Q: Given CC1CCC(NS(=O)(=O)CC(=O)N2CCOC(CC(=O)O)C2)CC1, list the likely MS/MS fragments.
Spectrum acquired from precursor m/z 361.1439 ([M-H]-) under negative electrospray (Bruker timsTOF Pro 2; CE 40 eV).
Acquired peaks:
**small peaks [≤ 5 %]** 63.964 97.029 118.968
**mid-size peaks [5–30 %]** 76.971 120.960 121.991 123.033 125.025 138.056 138.093 140.108 175.067 178.017 188.075 248.025
**big peaks [> 30 %]** 144.067 168.067 168.103 190.091 216.071
Collision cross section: 181.6
